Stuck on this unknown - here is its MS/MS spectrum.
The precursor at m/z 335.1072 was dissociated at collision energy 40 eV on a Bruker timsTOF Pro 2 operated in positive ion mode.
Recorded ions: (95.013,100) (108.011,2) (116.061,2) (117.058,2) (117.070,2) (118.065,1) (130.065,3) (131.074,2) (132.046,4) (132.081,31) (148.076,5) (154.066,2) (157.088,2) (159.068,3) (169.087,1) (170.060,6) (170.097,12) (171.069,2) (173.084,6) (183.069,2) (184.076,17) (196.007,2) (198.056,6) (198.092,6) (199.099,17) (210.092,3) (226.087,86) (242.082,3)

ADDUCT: [M+H]+
FORMULA: C16H18N2O4S
SMILES: CN(C)S(=O)(=O)c1ccc2c(c1)CCCN2C(=O)c1ccco1
